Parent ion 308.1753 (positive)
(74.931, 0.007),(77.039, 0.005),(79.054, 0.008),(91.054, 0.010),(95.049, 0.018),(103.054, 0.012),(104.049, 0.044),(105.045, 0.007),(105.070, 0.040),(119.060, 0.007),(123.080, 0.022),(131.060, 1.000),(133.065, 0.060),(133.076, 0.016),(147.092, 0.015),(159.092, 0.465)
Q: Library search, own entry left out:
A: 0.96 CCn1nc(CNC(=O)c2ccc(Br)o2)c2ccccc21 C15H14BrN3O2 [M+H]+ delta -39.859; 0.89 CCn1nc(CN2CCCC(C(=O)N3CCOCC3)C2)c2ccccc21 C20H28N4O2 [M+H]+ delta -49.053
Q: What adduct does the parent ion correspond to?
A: [M+H]+
Q: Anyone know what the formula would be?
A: C19H21N3O
Q: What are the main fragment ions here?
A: 159.092 C10H11N2+; 133.065 C9H9O+; 131.060 C8H7N2+; 105.070 C8H9+; 104.049 C7H6N+
Q: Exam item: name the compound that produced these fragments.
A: N-[(1-ethyl-1H-indazol-3-yl)methyl]-3,5-dimethylbenzamide
Q: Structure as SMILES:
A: CCn1nc(CNC(=O)c2cc(C)cc(C)c2)c2ccccc21
Q: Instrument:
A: Orbitrap ID-X
Q: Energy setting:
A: NCE 60
